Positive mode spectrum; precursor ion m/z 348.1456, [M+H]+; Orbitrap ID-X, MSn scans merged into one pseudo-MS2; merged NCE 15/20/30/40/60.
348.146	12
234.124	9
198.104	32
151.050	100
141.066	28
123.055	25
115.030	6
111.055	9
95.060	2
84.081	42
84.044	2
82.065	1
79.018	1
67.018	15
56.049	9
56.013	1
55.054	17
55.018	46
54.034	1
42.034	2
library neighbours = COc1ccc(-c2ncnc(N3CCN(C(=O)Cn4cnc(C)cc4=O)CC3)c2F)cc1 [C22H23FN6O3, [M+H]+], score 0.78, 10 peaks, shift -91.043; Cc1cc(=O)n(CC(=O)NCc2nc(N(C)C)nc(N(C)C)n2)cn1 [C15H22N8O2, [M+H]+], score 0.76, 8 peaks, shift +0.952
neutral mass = 347.1394
candidate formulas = C9H26N5O5PS (-2.6 ppm), C16H18FN5O3 (-3.0 ppm), C14H17F4N5O (+4.0 ppm); 33 CHNOPSFCl formulas within 5 ppm
formula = C16H18FN5O3
diagnostic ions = 84.081 = tetrahydropyridinium (piperidine type)
groups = amide; piperidine; pyrimidine; aryl fluoride
smiles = C1CC(Oc2ncc(F)cn2)CCN1C(=O)Cn1cnc(C)cc1=O
